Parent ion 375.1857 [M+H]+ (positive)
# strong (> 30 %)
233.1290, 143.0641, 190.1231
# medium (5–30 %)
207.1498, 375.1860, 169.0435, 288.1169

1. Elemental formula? C19H26N4O2S
2. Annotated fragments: 233.1290 C13H17N2O2+, 207.1498 C12H19N2O+, 190.1231 C12H16NO+, 169.0435 C7H9N2OS+, 143.0641 C6H11N2S+
3. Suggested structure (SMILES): CC(C)c1cnc(NC(=O)NC(CN2CCOCC2)c2ccccc2)s1
4. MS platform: Bruker timsTOF Pro 2
5. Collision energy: 20 eV
6. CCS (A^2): 196.0
